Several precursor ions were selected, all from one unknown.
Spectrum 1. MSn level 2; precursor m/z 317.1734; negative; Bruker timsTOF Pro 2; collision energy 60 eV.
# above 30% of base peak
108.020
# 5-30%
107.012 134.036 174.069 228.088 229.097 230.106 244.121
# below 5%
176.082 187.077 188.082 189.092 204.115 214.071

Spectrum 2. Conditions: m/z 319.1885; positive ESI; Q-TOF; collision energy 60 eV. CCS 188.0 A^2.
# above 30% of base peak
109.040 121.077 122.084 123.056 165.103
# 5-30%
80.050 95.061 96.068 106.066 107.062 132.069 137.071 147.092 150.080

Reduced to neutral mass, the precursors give 318.1807 from 317.1734 as [M-H]-; 318.1812 from 319.1885 as [M+H]+.
- Suggest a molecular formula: C15H22N6O2
- Assign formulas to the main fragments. from the [M-H]- precursor, 244.121 C12H14N5O-; 230.106 C11H12N5O-; 228.088 C11H10N5O-; 134.036 C6H4N3O-; 108.020 C4H2N3O-
- In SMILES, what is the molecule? CNC(=O)Cn1cc(NC(=O)c2cn(C)nc2C(C)(C)C)cn1
